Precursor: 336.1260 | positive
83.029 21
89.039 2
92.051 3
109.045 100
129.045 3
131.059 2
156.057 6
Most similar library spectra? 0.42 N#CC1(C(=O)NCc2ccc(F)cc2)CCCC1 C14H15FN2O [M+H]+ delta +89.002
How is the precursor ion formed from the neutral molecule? [M+H]+
What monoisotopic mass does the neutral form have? 335.1182
Possible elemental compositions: C12H19ClF5N3 (-0.1 ppm), C18H14FN5O (+1.4 ppm), C12H21F4NO3S (+2.7 ppm), C16H19FN3O2P (-3.5 ppm); 57 CHNOPSFCl formulas within 10 ppm
Formula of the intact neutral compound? C18H14FN5O
Precursor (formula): C18H15FN5O+
Formula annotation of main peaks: 109.045 C7H6F+
Is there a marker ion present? 109.045 = fluorobenzyl
List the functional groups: amide; nitrile; benzene ring; pyrazole; aryl fluoride
Name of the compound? 4-(5-amino-4-cyano-1H-pyrazol-1-yl)-N-[(4-fluorophenyl)methyl]benzamide
2D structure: N#Cc1cnn(-c2ccc(C(=O)NCc3ccc(F)cc3)cc2)c1N
Instrument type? Bruker timsTOF Pro 2
CE: 60 eV
Collision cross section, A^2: 195.9
